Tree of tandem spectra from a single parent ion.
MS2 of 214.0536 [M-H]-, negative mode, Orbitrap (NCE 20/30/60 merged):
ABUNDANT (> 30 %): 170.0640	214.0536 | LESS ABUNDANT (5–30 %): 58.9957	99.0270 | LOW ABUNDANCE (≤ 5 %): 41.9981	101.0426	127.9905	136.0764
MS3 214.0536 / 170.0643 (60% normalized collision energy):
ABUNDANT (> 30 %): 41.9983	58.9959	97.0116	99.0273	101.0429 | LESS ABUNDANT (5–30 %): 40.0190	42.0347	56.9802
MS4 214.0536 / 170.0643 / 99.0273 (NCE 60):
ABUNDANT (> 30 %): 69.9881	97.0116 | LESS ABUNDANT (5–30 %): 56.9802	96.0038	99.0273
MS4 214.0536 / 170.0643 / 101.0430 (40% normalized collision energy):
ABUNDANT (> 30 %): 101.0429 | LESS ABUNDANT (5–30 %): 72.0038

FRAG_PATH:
C9H12NO3S-, minus CO2 gives C8H12NOS-, minus C3H5NO gives C5H7S-
C9H12NO3S-, minus CO2 gives C8H12NOS-, minus C3H3NO gives C5H9S-
FORMULA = C9H13NO3S
SMILES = O=C(O)C1CSC2(CCCC2)C(=O)N1
NAME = (8S)-10-OXO-6-THIA-9-AZASPIRO[4.5]DECANE-8-CARBOXYLIC ACID
